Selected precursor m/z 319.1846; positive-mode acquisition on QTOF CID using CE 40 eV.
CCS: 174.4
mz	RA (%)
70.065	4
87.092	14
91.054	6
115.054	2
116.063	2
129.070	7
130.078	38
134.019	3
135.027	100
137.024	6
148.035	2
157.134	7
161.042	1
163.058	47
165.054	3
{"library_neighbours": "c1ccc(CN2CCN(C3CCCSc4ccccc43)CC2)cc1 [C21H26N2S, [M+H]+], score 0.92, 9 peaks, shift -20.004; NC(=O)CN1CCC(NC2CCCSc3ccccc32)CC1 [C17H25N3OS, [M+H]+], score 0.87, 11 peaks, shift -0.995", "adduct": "[M+H]+", "candidate_formulas": "C18H26N2OS (+2.3 ppm), C16H28FO3P (+4.1 ppm), C15H22N6O2 (-9.7 ppm); 27 CHNOPSFCl formulas within 10 ppm", "formula": "C18H26N2OS", "fragments": "163.058 C10H11S+, 157.134 C8H17N2O+, 135.027 C8H7S+, 130.078 C10H10+, 129.070 C10H9+, 91.054 C7H7+, 87.092 C4H11N2+, 70.065 C4H8N+", "diagnostic_ions": "91.054 = benzyl/tropylium; 70.065 = pyrrolinium (proline/pyrrolidine immonium)", "smiles": "CC(C)C(=O)N1CCC(NC2CCCSc3ccccc32)C1"}
